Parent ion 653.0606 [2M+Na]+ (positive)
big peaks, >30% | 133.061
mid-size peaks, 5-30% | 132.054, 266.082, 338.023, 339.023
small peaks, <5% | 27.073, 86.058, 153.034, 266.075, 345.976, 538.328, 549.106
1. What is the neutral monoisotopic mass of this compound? 315.0347
2. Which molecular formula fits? C11H13N3O4S2
3. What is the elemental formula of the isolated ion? C22H26N6NaO8S4+
4. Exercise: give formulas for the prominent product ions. 132.054 C5H7N3Na+
5. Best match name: 3-methyl-5-[methyl(1-methyl-1H-pyrazol-3-yl)sulfamoyl]thiophene-2-carboxylic acid
6. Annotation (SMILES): Cc1cc(S(=O)(=O)N(C)c2ccn(C)n2)sc1C(=O)O
7. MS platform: Bruker timsTOF Pro 2
8. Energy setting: 60 eV
9. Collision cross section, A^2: 241.6
